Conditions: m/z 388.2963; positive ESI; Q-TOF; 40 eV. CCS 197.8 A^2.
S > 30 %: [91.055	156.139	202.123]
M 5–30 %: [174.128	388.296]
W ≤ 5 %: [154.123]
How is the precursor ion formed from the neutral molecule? [M+H]+. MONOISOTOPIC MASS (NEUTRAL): 387.2886. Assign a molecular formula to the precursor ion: C23H38N3O2+. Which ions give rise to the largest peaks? 202.123 C13H16NO+; 156.139 C9H18NO+; 91.055 C7H7+. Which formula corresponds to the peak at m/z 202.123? C13H16NO+. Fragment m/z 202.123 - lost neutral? C10H22N2O. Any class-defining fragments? 91.055 = benzyl/tropylium. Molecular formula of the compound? C23H37N3O2. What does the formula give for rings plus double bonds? 7. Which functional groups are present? amide; alcohol; tertiary amine; benzene ring; piperidine. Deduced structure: CC(O)CN1CCC(CN(C)C(=O)C2CCN(Cc3ccccc3)CC2)CC1.
